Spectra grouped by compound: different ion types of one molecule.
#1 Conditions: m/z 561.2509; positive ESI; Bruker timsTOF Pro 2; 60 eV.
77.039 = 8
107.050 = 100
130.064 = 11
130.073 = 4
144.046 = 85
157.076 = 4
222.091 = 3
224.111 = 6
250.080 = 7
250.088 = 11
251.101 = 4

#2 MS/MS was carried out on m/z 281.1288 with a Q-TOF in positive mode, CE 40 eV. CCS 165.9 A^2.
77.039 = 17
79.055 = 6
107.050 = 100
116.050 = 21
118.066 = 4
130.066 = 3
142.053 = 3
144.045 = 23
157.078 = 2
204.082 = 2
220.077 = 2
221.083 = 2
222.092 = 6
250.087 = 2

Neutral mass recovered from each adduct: 280.1218 from 561.2509 as [2M+H]+, 280.1215 from 281.1288 as [M+H]+.
From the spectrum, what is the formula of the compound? C17H16N2O2. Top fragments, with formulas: from the [M+H]+ precursor, 144.045 C9H6NO+, 116.050 C8H6N+, 107.050 C7H7O+, 79.055 C6H7+, 77.039 C6H5+. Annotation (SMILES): CN(Cc1cccc(O)c1)C(=O)c1cccc2[nH]ccc12.
